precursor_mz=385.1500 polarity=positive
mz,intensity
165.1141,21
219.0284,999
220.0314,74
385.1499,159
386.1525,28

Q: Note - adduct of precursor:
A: [M+H]+
Q: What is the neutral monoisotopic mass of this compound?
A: 384.1420
Q: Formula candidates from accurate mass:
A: C20H21FN4OS (+1.9 ppm), C17H27F3O2S2 (+5.9 ppm), C17H22ClF5N2 (+9.3 ppm); 118 CHNOPSFCl formulas within 10 ppm
Q: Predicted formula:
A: C20H21FN4OS
Q: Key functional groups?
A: amide, benzene ring, piperazine, thiophene, pyrazole, aryl fluoride
Q: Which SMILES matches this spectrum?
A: Cc1sc(C(=O)N2CCN(c3cnn(C)c3)CC2)cc1-c1ccc(F)cc1
Q: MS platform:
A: Bruker timsTOF Pro 2
Q: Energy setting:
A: 20 eV
Q: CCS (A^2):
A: 201.1
